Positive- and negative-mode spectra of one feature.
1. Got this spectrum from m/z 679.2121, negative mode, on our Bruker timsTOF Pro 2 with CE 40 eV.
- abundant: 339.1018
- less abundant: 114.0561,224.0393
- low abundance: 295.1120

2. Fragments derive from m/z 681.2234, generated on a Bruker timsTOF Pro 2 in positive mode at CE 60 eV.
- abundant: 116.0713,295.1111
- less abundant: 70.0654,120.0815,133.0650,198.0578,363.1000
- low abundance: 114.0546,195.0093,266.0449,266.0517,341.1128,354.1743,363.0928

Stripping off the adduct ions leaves 340.1097 from 679.2121 as [2M-H]-, 340.1081 from 681.2234 as [2M+H]+.
- What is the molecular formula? C15H20N2O5S
- Can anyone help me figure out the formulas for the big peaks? from the [2M-H]- precursor, 339.1018 C15H19N2O5S-; 295.1120 C14H19N2O3S-; 224.0393 C10H10NO3S-; 114.0561 C5H8NO2-
- Annotation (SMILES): CNS(=O)(=O)c1ccc(CCC(=O)N2CCCC2C(=O)O)cc1
